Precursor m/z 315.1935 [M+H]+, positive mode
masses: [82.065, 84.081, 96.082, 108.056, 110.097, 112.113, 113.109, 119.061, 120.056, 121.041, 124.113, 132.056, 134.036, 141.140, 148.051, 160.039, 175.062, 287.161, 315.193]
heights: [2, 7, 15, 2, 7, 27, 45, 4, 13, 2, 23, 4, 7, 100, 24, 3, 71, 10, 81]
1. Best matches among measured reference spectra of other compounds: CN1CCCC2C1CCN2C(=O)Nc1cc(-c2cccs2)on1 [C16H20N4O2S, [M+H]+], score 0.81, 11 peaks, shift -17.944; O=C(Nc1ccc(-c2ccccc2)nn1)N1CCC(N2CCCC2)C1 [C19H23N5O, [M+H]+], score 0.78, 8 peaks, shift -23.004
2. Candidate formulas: C8H24ClFN10 (+1.4 ppm), C16H22N6O (+2.3 ppm), C16H30N2S2 (+3.8 ppm); 24 CHNOPSFCl formulas within 10 ppm
3. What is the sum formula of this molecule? C16H22N6O
4. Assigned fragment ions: 175.062 C8H7N4O+; 141.140 C8H17N2+; 124.113 C8H14N+; 120.056 C6H6N3+; 113.109 C6H13N2+; 112.113 C7H14N+; 96.082 C6H10N+; 84.081 C5H10N+
5. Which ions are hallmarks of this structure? 84.081 = tetrahydropyridinium (piperidine type)
6. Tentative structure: CN1CCCC2C1CCN2C(=O)c1c[nH]nc1-c1cnn(C)c1
7. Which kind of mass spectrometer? Bruker timsTOF Pro 2
8. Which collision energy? 20/40/60 eV combined
9. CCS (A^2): 166.9
